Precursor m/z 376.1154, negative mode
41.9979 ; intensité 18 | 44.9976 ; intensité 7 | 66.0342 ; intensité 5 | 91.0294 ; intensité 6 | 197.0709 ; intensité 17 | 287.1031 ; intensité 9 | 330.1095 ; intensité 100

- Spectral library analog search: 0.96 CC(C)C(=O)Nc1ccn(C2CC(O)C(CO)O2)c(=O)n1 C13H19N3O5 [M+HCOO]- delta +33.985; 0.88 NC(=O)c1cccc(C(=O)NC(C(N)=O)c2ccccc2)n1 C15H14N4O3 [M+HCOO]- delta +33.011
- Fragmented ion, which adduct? [M+HCOO]-
- Formula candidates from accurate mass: C16H17N3O5 (+1.1 ppm), C10H23Cl2N5O3 (-1.8 ppm), C12H24F2NO3PS (-3.2 ppm), C9H20ClF2N7S (+4.4 ppm), C15H22ClNO5 (-4.4 ppm); 27 CHNOPSFCl formulas within 5 ppm
- MolecularFormula: C16H17N3O5
- What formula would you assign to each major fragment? 330.1095 C16H16N3O5-; 287.1031 C15H15N2O4-; 41.9979 CNO-
- Marker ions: 41.9979 = cyanate
- Assign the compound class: Nucleosides, nucleotides, and analogues > Pyrimidine nucleosides > Pyrimidine 2-deoxyribonucleosides
- Canonical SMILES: O=C(Nc1ccn(C2CC(O)C(CO)O2)c(=O)n1)c1ccccc1
- Substance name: N4-Benzoyl-2'-deoxycytidine
- Instrument: Orbitrap ID-X
- Which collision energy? stepped or merged NCE 15/20/60
